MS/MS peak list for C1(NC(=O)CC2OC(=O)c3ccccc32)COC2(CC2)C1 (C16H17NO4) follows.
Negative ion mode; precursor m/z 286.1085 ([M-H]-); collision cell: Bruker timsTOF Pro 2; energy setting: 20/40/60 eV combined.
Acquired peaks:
103.056 (51) = C8H7- / 115.054 (4) = C9H7- / 143.060 (4) = C6H9NO3- / 146.063 (11) = C9H8NO- / 147.046 (100) = C9H7O2- / 186.095 (9) = C12H12NO- / 242.119 (39) = C15H16NO2- / 286.109 (39) = C16H16NO4-
CCS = 178.7
